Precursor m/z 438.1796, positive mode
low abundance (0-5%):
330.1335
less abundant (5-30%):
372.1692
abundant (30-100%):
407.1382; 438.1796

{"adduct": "[M+H]+", "formula": "C22H24ClN7O", "rdbe": "14", "smiles": "CNC(=O)c1ccccc1Nc1nc(Nc2ccc(N3CCNCC3)cc2)ncc1Cl", "instrument": "Orbitrap ID-X", "collision_energy": "NCE 20%"}
